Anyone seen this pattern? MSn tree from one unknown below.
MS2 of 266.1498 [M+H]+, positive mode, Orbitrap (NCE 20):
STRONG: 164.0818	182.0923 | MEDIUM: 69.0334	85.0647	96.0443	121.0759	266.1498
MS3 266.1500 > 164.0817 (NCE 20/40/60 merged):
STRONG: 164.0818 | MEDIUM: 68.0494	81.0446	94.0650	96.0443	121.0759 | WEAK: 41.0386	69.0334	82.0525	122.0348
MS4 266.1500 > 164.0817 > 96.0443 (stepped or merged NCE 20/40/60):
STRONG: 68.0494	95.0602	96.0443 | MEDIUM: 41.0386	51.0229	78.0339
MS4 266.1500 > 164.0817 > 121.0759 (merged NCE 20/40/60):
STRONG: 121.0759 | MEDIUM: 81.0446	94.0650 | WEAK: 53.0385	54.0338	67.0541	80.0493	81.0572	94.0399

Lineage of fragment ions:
C13H20N3O3+ -(C5H10O2)-> C8H10N3O+ -(C3H4N2)-> C5H6NO+
C13H20N3O3+ -(C5H10O2)-> C8H10N3O+ -(CHNO)-> C7H9N2+
1. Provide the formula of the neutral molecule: C13H19N3O3
2. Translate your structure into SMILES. O=C(NOC1CCCCO1)C1CCCn2nccc21
